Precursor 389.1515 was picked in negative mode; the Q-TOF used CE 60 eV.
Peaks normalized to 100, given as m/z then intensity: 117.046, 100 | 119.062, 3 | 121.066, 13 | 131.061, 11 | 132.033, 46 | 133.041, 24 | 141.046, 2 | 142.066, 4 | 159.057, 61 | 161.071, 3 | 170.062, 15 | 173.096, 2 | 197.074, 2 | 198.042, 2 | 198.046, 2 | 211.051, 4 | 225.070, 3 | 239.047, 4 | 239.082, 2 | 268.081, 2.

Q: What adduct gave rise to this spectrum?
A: [M-H]-
Q: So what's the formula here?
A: C23H22N2O4
Q: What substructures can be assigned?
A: amide; lactam; benzene ring; furan
Q: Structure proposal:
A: Cc1ccc(OCc2ccc(C(=O)N3CCC(=O)Nc4ccccc43)o2)c(C)c1
